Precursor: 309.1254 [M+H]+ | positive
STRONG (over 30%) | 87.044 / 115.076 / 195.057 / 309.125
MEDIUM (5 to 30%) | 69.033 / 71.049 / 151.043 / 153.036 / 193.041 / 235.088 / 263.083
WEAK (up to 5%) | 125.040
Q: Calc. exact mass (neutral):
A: 308.1172
Q: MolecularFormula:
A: C15H17FN2O4
Q: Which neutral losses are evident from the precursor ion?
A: C2H6O (ethanol) to 263.083
Q: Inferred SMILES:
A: CCOC1(c2nnc(-c3cccc(OC)c3F)o2)CCOC1
Q: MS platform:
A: Bruker timsTOF Pro 2
Q: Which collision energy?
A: 20/40/60 eV combined
Q: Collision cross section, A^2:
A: 169.7
